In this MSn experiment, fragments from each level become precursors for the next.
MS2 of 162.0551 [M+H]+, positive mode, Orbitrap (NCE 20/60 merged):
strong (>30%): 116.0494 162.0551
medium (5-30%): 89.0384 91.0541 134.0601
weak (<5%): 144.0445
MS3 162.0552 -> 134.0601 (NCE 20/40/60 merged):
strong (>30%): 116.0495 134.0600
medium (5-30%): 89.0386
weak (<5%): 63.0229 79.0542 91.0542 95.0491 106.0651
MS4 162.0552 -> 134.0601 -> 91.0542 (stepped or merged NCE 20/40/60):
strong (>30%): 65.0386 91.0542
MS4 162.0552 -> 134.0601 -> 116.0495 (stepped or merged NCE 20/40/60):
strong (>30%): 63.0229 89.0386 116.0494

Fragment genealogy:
C9H8NO2+ -(CO)-> C8H8NO+ -(CHNO)-> C7H7+
C9H8NO2+ -(CO)-> C8H8NO+ -(H2O)-> C8H6N+
{"formula": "C9H7NO2", "name": "1,5-isoquinolinediol", "smiles": "Oc1cccc2c(=O)[nH]ccc12"}
